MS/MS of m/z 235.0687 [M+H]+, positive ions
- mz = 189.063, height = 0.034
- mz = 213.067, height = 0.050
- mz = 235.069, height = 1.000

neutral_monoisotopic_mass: 234.0616
Neutral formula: C9H9F3N2O2
Which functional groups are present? carboxylic acid, imidazole, trifluoromethyl
What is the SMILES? O=C(O)c1c(C(F)(F)F)nc2n1CCCC2
MS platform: Orbitrap ID-X
Which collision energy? NCE 20
